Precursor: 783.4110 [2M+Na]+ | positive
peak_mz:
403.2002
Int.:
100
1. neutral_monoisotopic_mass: 380.2100
2. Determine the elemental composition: C23H28N2O3
3. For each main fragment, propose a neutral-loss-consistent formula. 403.2002 C23H28N2NaO3+
4. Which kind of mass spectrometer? Bruker timsTOF Pro 2
5. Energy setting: 60 eV
6. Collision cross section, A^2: 280.0
